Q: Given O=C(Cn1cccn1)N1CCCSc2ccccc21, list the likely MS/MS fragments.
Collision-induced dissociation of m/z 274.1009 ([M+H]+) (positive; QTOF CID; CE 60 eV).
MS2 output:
Short (below 5%) at m/z 93.057 116.049 80.049 163.044 79.054.
Medium (5-30%) at m/z 149.030 109.011 130.066 91.054 148.022 162.037 123.027 77.039 124.022 94.065.
Tall (above 30% of base peak) at m/z 81.045 150.038 136.022 144.081 117.058.
Ion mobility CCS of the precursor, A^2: 158.8
